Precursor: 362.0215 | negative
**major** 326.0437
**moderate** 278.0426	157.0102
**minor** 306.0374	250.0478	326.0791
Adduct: [M+Cl]-
Candidate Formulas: C11H15ClFNO7 (0.0 ppm), C15H9F4NO3 (+0.7 ppm), C12H19ClFNO2S2 (-2.7 ppm), C12H11ClFN5O3 (-4.1 ppm), C9H14FN3O7S (-4.7 ppm); 45 CHNOPSFCl formulas within 5 ppm
Formula: C15H9F4NO3
Fragments: 326.0437 C15H8F4NO3-; 278.0426 C14H7F3NO2-; 157.0102 C7H3F2O2-
Neutral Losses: ClH (hydrogen chloride) to 326.0437
Groups: ester, amide, benzene ring, aryl fluoride
Smiles: O=C(COC(=O)c1ccc(F)cc1F)Nc1cc(F)cc(F)c1
Instrument: Orbitrap ID-X
Collision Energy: 15% (normalized)
